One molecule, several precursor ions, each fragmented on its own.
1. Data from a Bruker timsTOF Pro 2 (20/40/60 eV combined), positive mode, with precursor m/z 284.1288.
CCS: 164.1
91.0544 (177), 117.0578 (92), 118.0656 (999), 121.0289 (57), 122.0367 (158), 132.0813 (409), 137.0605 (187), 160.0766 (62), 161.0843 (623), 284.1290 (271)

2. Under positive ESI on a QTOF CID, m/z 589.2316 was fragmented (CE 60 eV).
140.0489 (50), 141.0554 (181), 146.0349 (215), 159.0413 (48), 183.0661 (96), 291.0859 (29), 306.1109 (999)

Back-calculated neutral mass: 283.1215 from 284.1288 as [M+H]+, 283.1212 from 589.2316 as [2M+Na]+.
Q: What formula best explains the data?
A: C17H17NO3
Q: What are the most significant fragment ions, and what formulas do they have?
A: from the [M+H]+ precursor, 161.0843 C10H11NO+; 137.0605 C8H9O2+; 132.0813 C9H10N+; 118.0656 C8H8N+; 91.0544 C7H7+
Q: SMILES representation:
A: COc1ccccc1OCC(=O)N1CCc2ccccc21
